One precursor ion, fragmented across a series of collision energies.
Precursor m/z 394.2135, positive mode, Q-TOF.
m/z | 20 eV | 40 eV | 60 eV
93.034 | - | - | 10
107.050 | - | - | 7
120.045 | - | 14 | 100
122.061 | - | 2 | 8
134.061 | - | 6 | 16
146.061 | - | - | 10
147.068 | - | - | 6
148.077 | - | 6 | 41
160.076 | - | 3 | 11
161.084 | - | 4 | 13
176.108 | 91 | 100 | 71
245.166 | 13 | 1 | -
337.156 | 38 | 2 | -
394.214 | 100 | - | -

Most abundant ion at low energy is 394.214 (C23H28N3O3+); at high energy it is 120.045 (C7H6NO+).
ADDUCT	[M+H]+
FRAGMENTS	337.156 C20H21N2O3+; 176.108 C11H14NO+; 161.084 C10H11NO+; 160.076 C10H10NO+; 148.077 C9H10NO+; 146.061 C9H8NO+; 134.061 C8H8NO+; 120.045 C7H6NO+
FORMULA	C23H27N3O3
SMILES	CC1(C)CN(CC(=O)NCc2cccc(C(=O)NC3CC3)c2)c2ccccc2O1
